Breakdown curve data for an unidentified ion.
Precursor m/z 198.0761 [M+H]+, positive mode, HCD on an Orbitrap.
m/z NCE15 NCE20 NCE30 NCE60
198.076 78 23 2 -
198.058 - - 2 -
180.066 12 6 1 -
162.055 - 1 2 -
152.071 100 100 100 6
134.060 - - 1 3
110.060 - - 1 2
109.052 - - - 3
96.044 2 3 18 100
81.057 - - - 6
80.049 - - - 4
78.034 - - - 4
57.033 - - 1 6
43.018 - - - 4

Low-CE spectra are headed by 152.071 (C8H10NO2+); high-CE spectra are headed by 96.044 (C5H6NO+).
1. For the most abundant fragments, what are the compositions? 180.066 C9H10NO3+; 152.071 C8H10NO2+; 96.044 C5H6NO+
2. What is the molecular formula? C9H11NO4
3. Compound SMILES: CC(O)(Cn1ccccc1=O)C(=O)O
